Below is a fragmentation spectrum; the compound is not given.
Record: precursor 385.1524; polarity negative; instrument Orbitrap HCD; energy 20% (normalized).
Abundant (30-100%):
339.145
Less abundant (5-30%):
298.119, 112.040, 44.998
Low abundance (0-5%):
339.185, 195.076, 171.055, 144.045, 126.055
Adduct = [M+HCOO]-
Neutral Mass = 340.1535
Formula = C18H20N4O3
Groups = amide, alcohol, benzene ring, pyrazole
Smiles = Cc1noc(C)c1CC(=O)NCC(O)c1ccc(-n2cccn2)cc1
